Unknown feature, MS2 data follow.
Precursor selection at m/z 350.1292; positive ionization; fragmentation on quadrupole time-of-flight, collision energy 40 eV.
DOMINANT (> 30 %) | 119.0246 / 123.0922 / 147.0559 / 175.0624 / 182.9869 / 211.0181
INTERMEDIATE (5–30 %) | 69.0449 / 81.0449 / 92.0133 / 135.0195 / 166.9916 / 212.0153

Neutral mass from [M+H]+: 350.1292 - 1.0073 = 349.1219 Da.
Elemental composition C15H19N5O3S (+3.0 ppm, RDBE 9), picked from 80 formulas within 10 ppm.
Identify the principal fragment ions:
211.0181 C8H7N2O3S+, loss of C7H13N3
182.9869 C6H3N2O3S+, loss of C9H17N3
147.0559 C8H7N2O+, loss of C7H13N3O2S
123.0922 C7H11N2+, loss of C8H9N3O3S
119.0246 C6H3N2O+, loss of C9H17N3O2S
Product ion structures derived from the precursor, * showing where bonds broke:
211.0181 *S(=O)(=O)c1cnc2onc(CC)c2c1
182.9869 *c1noc2ncc(S(*)(=O)=O)cc12
147.0559 *c1cnc2onc(CC)c2c1
123.0922 *CC(C)Cn1cccn1
Everything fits CCc1noc2ncc(S(=O)(=O)NCC(C)Cn3cccn3)cc12, a C15H19N5O3S molecule.
